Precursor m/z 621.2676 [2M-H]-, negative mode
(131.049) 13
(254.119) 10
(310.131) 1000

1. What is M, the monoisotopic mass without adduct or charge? 311.1382
2. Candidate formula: C16H17N5O2
3. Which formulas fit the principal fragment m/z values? 310.131 C16H16N5O2-
4. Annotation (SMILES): c1(C)c(C(=O)N2CCCC(c3nnn[nH]3)C2)oc2ccccc12
5. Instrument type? Bruker timsTOF Pro 2
6. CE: stepped 20/40/60 eV
7. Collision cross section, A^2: 234.3
